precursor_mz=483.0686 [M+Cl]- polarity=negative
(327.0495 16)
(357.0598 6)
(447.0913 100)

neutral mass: 448.1006
formula: C21H20O11
precursor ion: C21H20ClO11-
class: Phenylpropanoids and polyketides > Flavonoids > Flavonoid glycosides
groups: phenol; alcohol; benzene ring
name: Orientin
smiles: O=c1cc(-c2ccc(O)c(O)c2)oc2c(C3OC(CO)C(O)C(O)C3O)c(O)cc(O)c12
instrument: Orbitrap ID-X
collision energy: NCE 20
